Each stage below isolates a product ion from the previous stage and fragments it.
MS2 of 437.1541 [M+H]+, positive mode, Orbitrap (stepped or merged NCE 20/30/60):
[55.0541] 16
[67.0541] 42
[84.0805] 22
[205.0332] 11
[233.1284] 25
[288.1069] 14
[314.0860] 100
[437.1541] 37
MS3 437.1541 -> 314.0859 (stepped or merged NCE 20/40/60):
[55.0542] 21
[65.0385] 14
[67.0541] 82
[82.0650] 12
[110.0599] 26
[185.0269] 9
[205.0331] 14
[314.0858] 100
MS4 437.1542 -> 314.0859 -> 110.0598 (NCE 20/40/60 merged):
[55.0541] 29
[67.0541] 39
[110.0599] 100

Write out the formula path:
C19H20F3N6O3+ -(C7H9NO)-> C12H11F3N5O2+ -(C6H3F3N4O)-> C6H8NO+
formula: C19H19F3N6O3
smiles: COc1ccccc1NC(=O)N1CCC(COc2ccc3nnc(C(F)(F)F)n3n2)C1
